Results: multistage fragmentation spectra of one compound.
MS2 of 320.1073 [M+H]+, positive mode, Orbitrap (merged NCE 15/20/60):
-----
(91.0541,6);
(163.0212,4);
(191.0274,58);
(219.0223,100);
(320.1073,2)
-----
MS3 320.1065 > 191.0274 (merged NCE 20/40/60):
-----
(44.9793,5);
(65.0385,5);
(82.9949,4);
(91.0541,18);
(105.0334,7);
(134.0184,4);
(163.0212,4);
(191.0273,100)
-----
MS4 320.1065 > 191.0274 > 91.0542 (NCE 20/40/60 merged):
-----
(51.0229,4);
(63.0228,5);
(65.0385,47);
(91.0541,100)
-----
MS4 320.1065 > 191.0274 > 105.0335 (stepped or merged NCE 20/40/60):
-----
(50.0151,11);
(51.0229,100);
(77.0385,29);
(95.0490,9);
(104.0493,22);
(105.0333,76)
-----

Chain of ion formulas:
C15H18N3O3S+ -(C6H11NO2)-> C9H7N2OS+
formula	C15H17N3O3S
smiles	C(Sc1ccc(-c2ccco2)nn1)C(=O)NCC1CCCO1
